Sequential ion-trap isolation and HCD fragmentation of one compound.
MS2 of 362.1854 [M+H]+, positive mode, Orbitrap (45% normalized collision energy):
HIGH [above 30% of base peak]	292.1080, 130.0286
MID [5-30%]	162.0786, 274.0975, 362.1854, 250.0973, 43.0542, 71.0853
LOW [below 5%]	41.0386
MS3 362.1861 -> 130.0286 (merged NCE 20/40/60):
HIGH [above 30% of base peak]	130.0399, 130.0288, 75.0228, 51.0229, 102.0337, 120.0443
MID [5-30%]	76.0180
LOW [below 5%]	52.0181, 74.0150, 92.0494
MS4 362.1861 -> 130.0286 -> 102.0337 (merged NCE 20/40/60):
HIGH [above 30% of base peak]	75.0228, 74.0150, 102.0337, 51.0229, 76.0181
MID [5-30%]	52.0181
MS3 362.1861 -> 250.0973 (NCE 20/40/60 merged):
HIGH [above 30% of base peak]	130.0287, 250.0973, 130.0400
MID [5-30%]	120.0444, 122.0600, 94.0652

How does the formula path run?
C22H24N3O2+ -(C14H20N2O)-> C8H4NO+ -(CO)-> C7H4N+
C22H24N3O2+ -(C7H12O)-> C15H12N3O+
Assigned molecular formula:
C22H23N3O2
Suggested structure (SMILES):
CC(C)CCN1C(=O)CCc2cc(NC(=O)c3ccc(C#N)cc3)ccc21
